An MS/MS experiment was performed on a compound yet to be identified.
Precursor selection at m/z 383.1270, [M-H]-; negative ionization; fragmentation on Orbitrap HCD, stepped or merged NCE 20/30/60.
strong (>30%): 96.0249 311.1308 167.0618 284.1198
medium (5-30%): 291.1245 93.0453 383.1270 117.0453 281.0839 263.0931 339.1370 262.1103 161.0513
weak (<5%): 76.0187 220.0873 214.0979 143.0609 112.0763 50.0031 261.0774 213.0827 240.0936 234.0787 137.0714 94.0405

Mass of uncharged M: 384.1346. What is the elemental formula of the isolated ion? C18H16FN6O3-. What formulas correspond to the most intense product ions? 339.1370 C17H16FN6O-; 161.0513 C9H6FN2-; 117.0453 C7H5N2-; 96.0249 C5H3FN-; 76.0187 C5H2N-. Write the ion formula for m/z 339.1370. C17H16FN6O-. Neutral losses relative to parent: CO2 (carbon dioxide) to 339.1370. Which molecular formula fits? C18H17FN6O3. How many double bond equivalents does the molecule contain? 13. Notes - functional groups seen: carboxylic acid, amide, pyridine, aryl fluoride. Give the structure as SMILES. CCN(CCc1cn(-c2cncc(C(=O)O)c2)nn1)C(=O)c1cncc(F)c1.
